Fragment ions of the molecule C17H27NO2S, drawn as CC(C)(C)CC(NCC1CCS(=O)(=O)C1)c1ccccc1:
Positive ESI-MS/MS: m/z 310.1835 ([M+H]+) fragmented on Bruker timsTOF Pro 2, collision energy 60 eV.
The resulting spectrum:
65.0386 3 C5H5+
77.0388 24 C6H5+
79.0541 24 C6H7+
91.0546 76 C7H7+
103.0549 22 C8H7+
105.0706 100 C8H9+
133.0331 17 C5H9O2S+
